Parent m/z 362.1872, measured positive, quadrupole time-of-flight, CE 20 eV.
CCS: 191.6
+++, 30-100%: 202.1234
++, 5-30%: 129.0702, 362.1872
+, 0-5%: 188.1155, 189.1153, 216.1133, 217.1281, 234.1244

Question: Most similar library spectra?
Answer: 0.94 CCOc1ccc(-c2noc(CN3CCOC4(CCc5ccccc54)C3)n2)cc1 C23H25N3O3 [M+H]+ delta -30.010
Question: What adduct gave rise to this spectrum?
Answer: [M+H]+
Question: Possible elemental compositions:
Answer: C17H26F3N3S (-0.1 ppm), C9H22F3N9O3 (+0.4 ppm), C19H24FN3O3 (-0.7 ppm), C16H28ClF4NO (+1.0 ppm), C22H23N3O2 (+2.5 ppm); 57 CHNOPSFCl formulas within 10 ppm
Question: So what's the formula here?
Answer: C22H23N3O2
Question: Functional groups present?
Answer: tertiary amine; benzene ring; morpholine
Question: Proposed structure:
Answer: c1ccc(C)c(-c2noc(CN3CCOC4(CCc5ccccc54)C3)n2)c1
